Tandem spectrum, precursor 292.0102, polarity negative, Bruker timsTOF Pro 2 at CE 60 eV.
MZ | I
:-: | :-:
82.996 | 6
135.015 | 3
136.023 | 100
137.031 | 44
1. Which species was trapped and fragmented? [M-H]-
2. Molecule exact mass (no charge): 293.0180
3. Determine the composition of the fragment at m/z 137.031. C7H7NS-
4. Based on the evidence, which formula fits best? C13H11NO3S2
5. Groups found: carboxylic acid; amide; thiophene
6. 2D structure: O=C(Nc1sc2c(c1C(=O)O)CCC2)c1ccsc1
